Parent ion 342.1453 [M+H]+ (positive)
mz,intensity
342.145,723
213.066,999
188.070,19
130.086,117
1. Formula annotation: C18H19N3O4
2. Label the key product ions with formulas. 213.066 C12H9N2O2+; 130.086 C6H12NO2+
3. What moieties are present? carboxylic acid; urea; benzene ring; pyridine; piperidine
4. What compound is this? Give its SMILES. O=C(O)C1CCN(C(=O)Nc2ccnc(Oc3ccccc3)c2)CC1
5. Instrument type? Bruker timsTOF Pro 2
6. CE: 20 eV
7. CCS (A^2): 186.5
